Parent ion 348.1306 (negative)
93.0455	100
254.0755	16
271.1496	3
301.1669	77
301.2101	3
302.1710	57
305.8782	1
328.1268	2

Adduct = [M-H]-
Formula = C16H20FN5OS
Groups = tertiary amine; urea; pyridine; pyrrolidine; thiazole
Smiles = Cc1nc(CN2CC(F)CC2CNC(=O)Nc2cccnc2)cs1
Instrument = Bruker timsTOF Pro 2
Collision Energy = 20 eV
Ccs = 194.7
